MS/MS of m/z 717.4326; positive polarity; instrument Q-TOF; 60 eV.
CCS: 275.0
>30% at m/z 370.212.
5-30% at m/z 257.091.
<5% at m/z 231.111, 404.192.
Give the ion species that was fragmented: [2M+Na]+. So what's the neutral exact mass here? 347.2209. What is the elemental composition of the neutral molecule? C19H29N3O3. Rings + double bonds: 7. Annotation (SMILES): COc1ccccc1CCNC(=O)CNC(=O)NC1CCC(C)CC1.
